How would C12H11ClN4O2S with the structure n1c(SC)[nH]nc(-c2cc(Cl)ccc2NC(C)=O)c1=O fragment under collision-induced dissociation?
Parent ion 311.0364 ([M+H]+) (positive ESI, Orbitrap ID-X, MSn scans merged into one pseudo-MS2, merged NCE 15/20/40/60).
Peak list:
74.0058: 238;
123.9948: 149;
151.0057: 146;
153.0213: 198;
179.0007: 285;
197.0112: 103;
251.0150: 658;
269.0257: 1000
